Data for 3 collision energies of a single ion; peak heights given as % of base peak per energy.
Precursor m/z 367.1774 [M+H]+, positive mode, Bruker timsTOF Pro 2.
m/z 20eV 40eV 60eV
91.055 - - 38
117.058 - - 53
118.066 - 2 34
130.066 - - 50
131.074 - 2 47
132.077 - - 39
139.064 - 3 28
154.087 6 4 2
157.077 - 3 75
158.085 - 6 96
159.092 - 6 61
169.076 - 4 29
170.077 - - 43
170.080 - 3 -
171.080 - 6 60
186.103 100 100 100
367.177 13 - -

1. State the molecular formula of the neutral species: C20H22N4O3
2. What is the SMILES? COc1ccc(OC)c(NC(=O)CNc2cc(-n3cccn3)ccc2C)c1
